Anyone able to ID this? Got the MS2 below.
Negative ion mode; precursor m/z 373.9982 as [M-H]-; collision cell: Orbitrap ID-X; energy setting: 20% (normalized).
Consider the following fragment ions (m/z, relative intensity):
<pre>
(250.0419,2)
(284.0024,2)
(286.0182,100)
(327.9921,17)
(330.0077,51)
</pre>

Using [M-H]-, the arithmetic 373.9982 + 1.0073 gives 375.0055 Da for M.
Taking C18H11Cl2NO4 from the 76 candidates at 5 ppm (-2.8 ppm error, RDBE 13).
Candidate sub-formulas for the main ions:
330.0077 C17H10Cl2NO2-, loss of carbon dioxide (CO2)
327.9921 C17H8Cl2NO2-, loss of formic acid (or H2O + CO) (CH2O2)
286.0182 C16H10Cl2N-, loss of C2O4
Substructures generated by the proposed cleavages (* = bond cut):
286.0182 *C(=Cc1c(*)[nH]c2cc(Cl)cc(Cl)c12)c1ccccc1
Everything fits O=C(O)C(=Cc1c(C(=O)O)[nH]c2cc(Cl)cc(Cl)c12)c1ccccc1, a C18H11Cl2NO4 molecule.
